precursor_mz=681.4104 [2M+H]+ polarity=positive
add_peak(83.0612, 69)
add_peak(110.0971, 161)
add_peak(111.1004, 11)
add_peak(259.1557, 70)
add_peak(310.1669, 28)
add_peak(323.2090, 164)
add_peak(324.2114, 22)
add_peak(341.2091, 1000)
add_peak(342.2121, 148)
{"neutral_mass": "340.2012", "formula": "C18H24N6O", "fragments": "341.2091 C18H25N6O+, 259.1557 C14H19N4O+, 110.0971 C7H12N+, 83.0612 C4H7N2+", "smiles": "c1c(C#N)cc(C(=O)NCC2CCCN(C)C2c2cncn2C)n1C", "instrument": "Bruker timsTOF Pro 2", "collision_energy": "stepped 20/40/60 eV", "ccs": "257.6"}
